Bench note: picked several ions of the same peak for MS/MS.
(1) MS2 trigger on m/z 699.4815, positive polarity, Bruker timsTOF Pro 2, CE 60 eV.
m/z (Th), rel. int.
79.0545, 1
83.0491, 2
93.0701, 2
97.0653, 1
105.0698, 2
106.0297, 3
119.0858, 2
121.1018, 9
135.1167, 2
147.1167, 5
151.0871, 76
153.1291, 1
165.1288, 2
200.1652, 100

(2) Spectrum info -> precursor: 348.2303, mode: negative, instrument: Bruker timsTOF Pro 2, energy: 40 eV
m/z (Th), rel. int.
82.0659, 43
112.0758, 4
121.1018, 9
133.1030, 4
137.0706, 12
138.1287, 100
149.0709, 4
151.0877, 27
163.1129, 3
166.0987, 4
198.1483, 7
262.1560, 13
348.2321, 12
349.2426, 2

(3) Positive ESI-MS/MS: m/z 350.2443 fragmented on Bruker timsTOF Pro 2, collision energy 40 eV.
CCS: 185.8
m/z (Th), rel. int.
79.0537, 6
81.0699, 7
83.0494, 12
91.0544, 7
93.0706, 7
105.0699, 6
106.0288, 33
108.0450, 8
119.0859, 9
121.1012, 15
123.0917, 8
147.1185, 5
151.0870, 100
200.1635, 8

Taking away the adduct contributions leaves 349.2371 from 699.4815 as [2M+H]+; 349.2376 from 348.2303 as [M-H]-; 349.2370 from 350.2443 as [M+H]+.
Q: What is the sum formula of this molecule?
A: C19H31N3O3
Q: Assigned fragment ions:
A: from the [M-H]- precursor, 262.1560 C14H20N3O2-, 151.0877 C8H11N2O-, 138.1287 C9H16N-, 137.0706 C7H9N2O-, 82.0659 C5H8N-
Q: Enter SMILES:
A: c1(C(=O)N(C)C)ccc(CNC(C2CCOCC2)C2(CO)CCC2)[nH]1
Q: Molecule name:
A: 5-[({[1-(hydroxymethyl)cyclobutyl](oxan-4-yl)methyl}amino)methyl]-N,N-dimethyl-1H-pyrrole-2-carboxamide
